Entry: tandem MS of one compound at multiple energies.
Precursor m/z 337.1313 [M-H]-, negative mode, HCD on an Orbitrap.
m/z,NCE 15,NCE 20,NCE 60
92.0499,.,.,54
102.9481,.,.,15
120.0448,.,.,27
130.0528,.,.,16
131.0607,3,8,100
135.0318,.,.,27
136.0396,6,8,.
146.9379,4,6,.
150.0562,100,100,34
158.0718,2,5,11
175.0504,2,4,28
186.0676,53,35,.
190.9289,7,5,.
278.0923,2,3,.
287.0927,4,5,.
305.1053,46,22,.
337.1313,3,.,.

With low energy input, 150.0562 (C8H8NO2-) is the prominent product ion; with high energy input, 131.0607 (C8H7N2-) is.
{"fragments": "305.1053 C17H13N4O2-, 186.0676 C10H8N3O-, 175.0504 C9H7N2O2-, 158.0718 C9H8N3-, 150.0562 C8H8NO2-, 131.0607 C8H7N2-, 130.0528 C8H6N2-, 120.0448 C7H6NO-", "formula": "C18H18N4O3", "smiles": "COC(=O)c1ccccc1NC(=O)CNCn1cnc2ccccc21"}
